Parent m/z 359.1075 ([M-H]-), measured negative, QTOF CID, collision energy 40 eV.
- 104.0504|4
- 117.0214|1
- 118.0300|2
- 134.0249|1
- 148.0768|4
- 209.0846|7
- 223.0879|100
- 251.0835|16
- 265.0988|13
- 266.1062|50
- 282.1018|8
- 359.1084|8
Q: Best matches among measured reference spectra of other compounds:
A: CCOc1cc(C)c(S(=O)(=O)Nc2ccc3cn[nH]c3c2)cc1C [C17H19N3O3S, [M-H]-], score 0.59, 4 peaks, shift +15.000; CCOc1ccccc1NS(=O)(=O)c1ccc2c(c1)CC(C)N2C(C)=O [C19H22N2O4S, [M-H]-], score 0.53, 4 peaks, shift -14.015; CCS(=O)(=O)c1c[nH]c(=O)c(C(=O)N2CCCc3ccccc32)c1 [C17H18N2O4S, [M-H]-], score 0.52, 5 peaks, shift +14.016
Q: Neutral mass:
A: 360.1144
Q: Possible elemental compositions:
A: C18H20N2O4S (+1.1 ppm), C18H18ClFN4O (-1.5 ppm), C22H12N6 (+6.8 ppm), C11H25N2O7PS (+7.7 ppm); 106 CHNOPSFCl formulas within 10 ppm
Q: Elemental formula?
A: C18H20N2O4S
Q: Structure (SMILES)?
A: CCS(=O)(=O)c1ccc(NC(=O)c2ccc(CNC(C)=O)cc2)cc1
